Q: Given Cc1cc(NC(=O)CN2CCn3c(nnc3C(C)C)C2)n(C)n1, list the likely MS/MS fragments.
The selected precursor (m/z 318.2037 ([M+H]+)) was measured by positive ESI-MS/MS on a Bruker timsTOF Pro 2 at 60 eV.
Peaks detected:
strong (>30%): 135.092 [C8H11N2+] 124.087 [C6H10N3+] 112.087 [C5H10N3+]
medium (5-30%): 151.123 138.102 [C7H12N3+] 138.067 [C6H8N3O+] 121.076 [C7H9N2+] 70.065 [C4H8N+]
